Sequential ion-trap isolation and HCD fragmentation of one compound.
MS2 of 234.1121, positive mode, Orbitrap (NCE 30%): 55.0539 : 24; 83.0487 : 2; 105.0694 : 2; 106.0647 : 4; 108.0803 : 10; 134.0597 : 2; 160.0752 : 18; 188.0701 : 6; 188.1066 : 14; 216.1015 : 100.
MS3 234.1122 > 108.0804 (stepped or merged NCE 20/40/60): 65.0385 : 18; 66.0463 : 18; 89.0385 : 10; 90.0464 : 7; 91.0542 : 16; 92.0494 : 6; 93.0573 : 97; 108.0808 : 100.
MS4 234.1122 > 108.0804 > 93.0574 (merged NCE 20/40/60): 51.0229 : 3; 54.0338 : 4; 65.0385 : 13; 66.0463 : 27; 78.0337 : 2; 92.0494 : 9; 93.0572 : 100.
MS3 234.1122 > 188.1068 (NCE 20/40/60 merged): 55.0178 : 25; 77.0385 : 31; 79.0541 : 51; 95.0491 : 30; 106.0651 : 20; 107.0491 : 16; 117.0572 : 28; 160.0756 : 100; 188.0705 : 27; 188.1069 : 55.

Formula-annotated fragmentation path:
C13H16NO3+ -(C6H6O3)-> C7H10N+ -(CH3)-> C6H7N+
C13H16NO3+ -(CH2O2)-> C12H14NO+
1. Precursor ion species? [M+H]+
2. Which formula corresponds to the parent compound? C13H15NO3
3. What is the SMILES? Cc1ccc(NC(=O)C2CCC2)cc1C(=O)O
